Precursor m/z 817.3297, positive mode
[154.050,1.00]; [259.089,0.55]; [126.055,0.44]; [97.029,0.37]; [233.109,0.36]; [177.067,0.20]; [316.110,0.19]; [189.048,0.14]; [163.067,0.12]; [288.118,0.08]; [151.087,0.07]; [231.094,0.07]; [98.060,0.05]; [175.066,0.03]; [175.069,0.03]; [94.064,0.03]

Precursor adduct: [2M+H]+. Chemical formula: C22H21FN4O3. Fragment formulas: 175.066 C10H8FN2+; 163.067 C9H8FN2+; 154.050 C7H8NO3+; 126.055 C6H8NO2+; 98.060 C5H8NO+; 97.029 C5H5O2+; 94.064 C6H8N+. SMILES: n1(-c2ccccc2F)cc(C2OCCC2C(=O)NCC(=O)Nc2ccccc2)cn1. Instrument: Bruker timsTOF Pro 2. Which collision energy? 60 eV. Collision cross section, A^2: 262.2.
